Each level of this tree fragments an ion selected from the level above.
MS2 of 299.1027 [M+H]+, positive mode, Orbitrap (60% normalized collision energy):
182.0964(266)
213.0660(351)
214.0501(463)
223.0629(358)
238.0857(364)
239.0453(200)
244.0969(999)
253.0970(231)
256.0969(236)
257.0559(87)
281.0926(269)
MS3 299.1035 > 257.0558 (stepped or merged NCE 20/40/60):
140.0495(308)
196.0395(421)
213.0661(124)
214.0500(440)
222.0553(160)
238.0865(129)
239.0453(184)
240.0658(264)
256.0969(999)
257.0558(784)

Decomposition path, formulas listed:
C16H15N2O4+ -(C3H6)-> C13H9N2O4+
Q: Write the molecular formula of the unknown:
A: C16H14N2O4
Q: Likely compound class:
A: Organoheterocyclic compounds > Benzopyrans > 1-benzopyrans
Q: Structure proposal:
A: CC(C)c1ccc2oc3nc(N)c(C(=O)O)cc3c(=O)c2c1
Q: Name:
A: amlexanox
